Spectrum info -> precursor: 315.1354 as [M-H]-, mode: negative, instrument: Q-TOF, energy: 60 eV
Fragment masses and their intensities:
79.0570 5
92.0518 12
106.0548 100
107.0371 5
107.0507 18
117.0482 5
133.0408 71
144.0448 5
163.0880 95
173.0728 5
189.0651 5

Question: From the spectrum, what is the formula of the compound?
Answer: C17H20N2O4
Question: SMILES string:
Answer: CCC(=O)Nc1ccc(NC(=O)C2CC=CCC2C(=O)O)cc1
